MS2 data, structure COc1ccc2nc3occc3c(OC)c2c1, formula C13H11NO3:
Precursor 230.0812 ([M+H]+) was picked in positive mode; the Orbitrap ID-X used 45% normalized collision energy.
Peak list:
158.060[0.03]|185.047[0.30]|186.055[0.22]|187.063[0.15]|200.034[0.09]|214.050[1.00]|215.058[0.53]|230.081[0.21]
